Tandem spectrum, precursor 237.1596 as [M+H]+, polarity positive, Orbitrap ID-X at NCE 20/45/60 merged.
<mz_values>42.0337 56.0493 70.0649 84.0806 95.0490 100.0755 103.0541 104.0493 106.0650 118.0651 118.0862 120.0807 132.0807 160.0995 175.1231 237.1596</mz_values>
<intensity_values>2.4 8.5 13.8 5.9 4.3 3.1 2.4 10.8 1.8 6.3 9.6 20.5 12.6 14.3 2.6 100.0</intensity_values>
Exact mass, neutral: 236.1525. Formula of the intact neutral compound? C13H20N2O2. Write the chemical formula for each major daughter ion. 160.0995 C10H12N2+; 132.0807 C9H10N+; 120.0807 C8H10N+; 104.0493 C7H6N+; 70.0649 C4H8N+. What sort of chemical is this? Piperazines. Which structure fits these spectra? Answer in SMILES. OCC(O)CN1CCN(c2ccccc2)CC1.
